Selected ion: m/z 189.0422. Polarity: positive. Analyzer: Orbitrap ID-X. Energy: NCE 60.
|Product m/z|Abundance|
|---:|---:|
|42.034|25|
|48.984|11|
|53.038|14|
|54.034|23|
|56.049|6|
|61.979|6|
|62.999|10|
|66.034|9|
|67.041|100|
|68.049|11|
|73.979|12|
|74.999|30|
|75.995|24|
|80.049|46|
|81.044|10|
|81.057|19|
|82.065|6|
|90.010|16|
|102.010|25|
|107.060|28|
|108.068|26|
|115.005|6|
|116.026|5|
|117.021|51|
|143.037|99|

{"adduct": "[M+H]+", "precursor_ion": "C7H10ClN2O2+", "formula": "C7H9ClN2O2", "rdbe": "4", "groups": "carboxylic acid; pyrazole; aryl chloride", "name": "2-(4-chloro-5-methyl-1H-pyrazol-1-yl)propanoic acid", "smiles": "Cc1c(Cl)cnn1C(C)C(=O)O"}
